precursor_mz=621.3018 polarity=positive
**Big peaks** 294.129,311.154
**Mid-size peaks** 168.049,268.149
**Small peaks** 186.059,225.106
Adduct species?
[2M+H]+
Monoisotopic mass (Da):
310.1463
Candidate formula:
C14H22N4O2S
Q: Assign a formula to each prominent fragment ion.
311.154 C14H23N4O2S+, 268.149 C13H22N3OS+, 168.049 C8H10NOS+
List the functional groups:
amide; urea; thiazole
Proposed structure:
CC(C)(C)c1nc(C(=O)N2CCCN(C(N)=O)CC2)cs1
MS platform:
Bruker timsTOF Pro 2
Which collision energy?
stepped 20/40/60 eV
CCS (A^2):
233.5
